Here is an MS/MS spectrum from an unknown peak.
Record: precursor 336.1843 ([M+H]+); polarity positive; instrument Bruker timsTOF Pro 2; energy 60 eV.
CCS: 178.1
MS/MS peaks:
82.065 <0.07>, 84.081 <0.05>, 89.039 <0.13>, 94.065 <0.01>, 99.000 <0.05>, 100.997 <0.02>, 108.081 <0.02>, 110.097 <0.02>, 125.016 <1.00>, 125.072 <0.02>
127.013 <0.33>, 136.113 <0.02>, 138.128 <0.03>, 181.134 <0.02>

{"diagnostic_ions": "125.016 = chlorobenzyl; 84.081 = tetrahydropyridinium (piperidine type)", "formula": "C18H26ClN3O", "groups": "tertiary amine; urea; benzene ring; piperidine; aryl chloride", "smiles": "C=C(C)CN1CCC(NC(=O)N(C)Cc2ccccc2Cl)CC1"}
